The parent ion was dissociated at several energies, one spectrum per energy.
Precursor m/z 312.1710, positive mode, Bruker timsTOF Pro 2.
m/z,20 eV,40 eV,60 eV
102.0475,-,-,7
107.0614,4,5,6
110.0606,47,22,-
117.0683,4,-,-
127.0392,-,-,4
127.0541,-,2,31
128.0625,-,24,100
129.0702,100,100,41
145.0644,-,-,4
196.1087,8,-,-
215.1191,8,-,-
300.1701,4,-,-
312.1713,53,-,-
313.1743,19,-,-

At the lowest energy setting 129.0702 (C10H9+) is the base peak; at the highest, 128.0625 (C10H8+) is.
{"adduct": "[M+H]+", "fragments": "129.0702 C10H9+, 128.0625 C10H8+, 127.0541 C10H7+, 110.0606 C6H8NO+", "formula": "C18H21N3O2", "smiles": "Cc1noc(C)c1CN(C)C(=O)NC1C2Cc3ccccc3C21"}
